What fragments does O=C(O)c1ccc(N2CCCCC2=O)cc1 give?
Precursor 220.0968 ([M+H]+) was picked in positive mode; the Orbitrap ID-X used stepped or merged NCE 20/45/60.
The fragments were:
strong (30-100%)	220.0967 [C12H14NO3+]
medium (5-30%)	55.0540 [C4H7+] 106.0650 [C7H8N+] 117.0572 [C8H7N+] 130.0650 [C9H8N+] 132.0807 [C9H10N+] 176.0707 [C10H10NO2+] 176.1070 [C11H14NO+]
weak (0-5%)	82.0649 [C5H8N+] 94.0649 [C6H8N+] 95.0489 [C6H7O+] 115.0541 [C9H7+] 118.0650 [C8H8N+] 120.0807 [C8H10N+] 150.0549 [C8H8NO2+] 202.0863 [C12H12NO2+]
